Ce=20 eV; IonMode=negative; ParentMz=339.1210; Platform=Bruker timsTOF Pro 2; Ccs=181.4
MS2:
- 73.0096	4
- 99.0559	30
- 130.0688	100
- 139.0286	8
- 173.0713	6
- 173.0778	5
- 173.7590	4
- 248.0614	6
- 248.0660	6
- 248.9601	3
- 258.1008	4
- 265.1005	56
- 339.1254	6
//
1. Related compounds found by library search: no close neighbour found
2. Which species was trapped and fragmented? [M-H]-
3. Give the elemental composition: C16H24N2O2S2
4. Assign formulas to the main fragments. 173.0778 C7H13N2OS-; 99.0559 C4H7N2O-
5. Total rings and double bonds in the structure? 6
6. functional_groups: urea, thioether, benzene ring
7. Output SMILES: CC1CN(C(=O)NCCS(=O)Cc2ccccc2)CC(C)S1
8. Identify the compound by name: 2,6-dimethyl-N-(2-phenylmethanesulfinylethyl)thiomorpholine-4-carboxamide
